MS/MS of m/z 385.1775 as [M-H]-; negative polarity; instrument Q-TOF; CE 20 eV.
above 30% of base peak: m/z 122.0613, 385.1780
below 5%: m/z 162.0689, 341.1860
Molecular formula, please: C21H26N2O5
Which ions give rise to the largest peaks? 122.0613 C7H8NO-
Output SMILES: COc1cc2c(cc1OC)C(CC(=O)O)N(Cc1noc3c1CCCC3)CC2
